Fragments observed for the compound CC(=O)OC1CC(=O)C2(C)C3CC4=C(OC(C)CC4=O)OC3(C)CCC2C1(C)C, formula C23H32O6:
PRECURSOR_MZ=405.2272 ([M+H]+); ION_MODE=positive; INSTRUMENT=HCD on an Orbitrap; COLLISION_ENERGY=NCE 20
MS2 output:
strong (>30%): 345.2056
medium (5-30%): 405.2266 327.1954 217.1588 205.1588 187.1482
weak (<5%): 317.2111 303.1955 141.0546
